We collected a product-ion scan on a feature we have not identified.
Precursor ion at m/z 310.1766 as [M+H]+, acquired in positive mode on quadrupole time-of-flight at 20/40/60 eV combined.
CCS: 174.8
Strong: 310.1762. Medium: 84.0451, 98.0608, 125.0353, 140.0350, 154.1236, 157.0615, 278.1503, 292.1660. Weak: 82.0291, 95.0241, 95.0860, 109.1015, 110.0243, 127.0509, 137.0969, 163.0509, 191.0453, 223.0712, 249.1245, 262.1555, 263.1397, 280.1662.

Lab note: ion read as [M+H]+, so M = 310.1766 - 1.0073 = 309.1693 Da.
20 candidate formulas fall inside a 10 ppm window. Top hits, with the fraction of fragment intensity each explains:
C15H23N3O4 +1.5 ppm, 98%
C13H25F2N3OS +2.2 ppm, 85%
C13H28NO5P -3.8 ppm, 69%
C10H24ClN7O2 +4.3 ppm, 83%
C9H24N7O3P +4.8 ppm, 73%
Flag: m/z 125.0353 has no C13H25F2N3OS-derived formula; C15H23N3O4 gives C5H5N2O2+.
Chosen: C15H23N3O4. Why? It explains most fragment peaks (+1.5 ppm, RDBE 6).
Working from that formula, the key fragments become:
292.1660 C15H22N3O3+, loss of water (H2O)
278.1503 C14H20N3O3+, loss of methanol (CH4O)
157.0615 C6H9N2O3+, loss of C9H15NO
154.1236 C9H16NO+, loss of C6H8N2O3
140.0350 C6H6NO3+, loss of C9H18N2O
98.0608 C5H8NO+, loss of C10H16N2O3
84.0451 C4H6NO+, loss of C11H18N2O3
Substructures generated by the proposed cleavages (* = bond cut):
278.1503 *Cc1nocc1C(=O)NC1CCC(=O)NC1C(C)(C)C
157.0615 *NC(=O)c1conc1COC
154.1236 *C1CCC(=O)NC1C(C)(C)C
140.0350 *C(=O)c1conc1COC
So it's COCc1nocc1C(=O)NC1CCC(=O)NC1C(C)(C)C, which fits C15H23N3O4.
